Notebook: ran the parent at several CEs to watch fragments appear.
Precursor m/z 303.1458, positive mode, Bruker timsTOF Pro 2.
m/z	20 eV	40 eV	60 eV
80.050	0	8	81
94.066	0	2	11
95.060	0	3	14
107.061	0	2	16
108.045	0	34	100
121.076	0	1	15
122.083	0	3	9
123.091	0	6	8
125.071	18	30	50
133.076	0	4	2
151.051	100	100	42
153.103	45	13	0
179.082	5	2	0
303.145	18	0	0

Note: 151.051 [C7H7N2O2+] is the top peak at low CE, replaced by 108.045 [C6H6NO+] once the energy is high.
ADDUCT: [M+H]+
FRAGMENTS: 153.103 C8H13N2O+; 151.051 C7H7N2O2+; 125.071 C6H9N2O+; 121.076 C7H9N2+; 108.045 C6H6NO+; 107.061 C6H7N2+; 95.060 C5H7N2+; 94.066 C6H8N+
FORMULA: C15H18N4O3
SMILES: Cc1ccc(O)c(NC(=O)C2CCOC2c2ccnn2C)n1
